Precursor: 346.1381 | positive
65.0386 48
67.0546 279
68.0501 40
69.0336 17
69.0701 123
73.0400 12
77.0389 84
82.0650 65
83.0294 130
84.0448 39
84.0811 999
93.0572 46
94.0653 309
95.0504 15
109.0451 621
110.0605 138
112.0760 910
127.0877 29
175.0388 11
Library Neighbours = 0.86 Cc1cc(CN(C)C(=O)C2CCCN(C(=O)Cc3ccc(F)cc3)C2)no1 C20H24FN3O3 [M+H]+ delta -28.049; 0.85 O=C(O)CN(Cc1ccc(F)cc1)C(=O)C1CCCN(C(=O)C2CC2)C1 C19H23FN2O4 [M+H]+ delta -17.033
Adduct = [M+H]+
Formula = C15H18F3N3O3
Fragments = 112.0760 C6H10NO+, 110.0605 C6H8NO+, 94.0653 C6H8N+, 84.0811 C5H10N+, 67.0546 C5H7+
Smiles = C1CC(C(N)=O)CCN1C(=O)NCc1ccccc1OC(F)(F)F
Name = N1-{[2-(trifluoromethoxy)phenyl]methyl}piperidine-1,4-dicarboxamide
Instrument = Bruker timsTOF Pro 2
Collision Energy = 60 eV
Ccs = 170.5
